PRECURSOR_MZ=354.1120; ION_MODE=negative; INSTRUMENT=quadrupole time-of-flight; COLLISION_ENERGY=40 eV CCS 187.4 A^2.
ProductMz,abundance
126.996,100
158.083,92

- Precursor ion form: [M-H]-
- Formula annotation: C17H22ClNO5
- Note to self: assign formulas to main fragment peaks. 158.083 C7H12NO3-, 126.996 C6H4ClO-
- Compound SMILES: O=C(O)CN(C(=O)CCCOc1ccccc1Cl)C1CCOCC1
